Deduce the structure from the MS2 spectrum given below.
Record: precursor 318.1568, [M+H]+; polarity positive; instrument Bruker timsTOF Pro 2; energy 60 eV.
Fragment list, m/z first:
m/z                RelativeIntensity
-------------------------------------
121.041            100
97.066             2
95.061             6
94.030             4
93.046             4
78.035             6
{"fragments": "121.041 C6H5N2O+, 95.061 C5H7N2+, 94.030 C5H4NO+, 93.046 C5H5N2+, 78.035 C5H4N+", "formula": "C15H19N5O3", "rdbe": "9", "smiles": "o1nc(C)nc1C(NC(=O)Nc1cccnc1)C1CCOCC1", "name": "1-[(3-methyl-1,2,4-oxadiazol-5-yl)(oxan-4-yl)methyl]-3-(pyridin-3-yl)urea"}
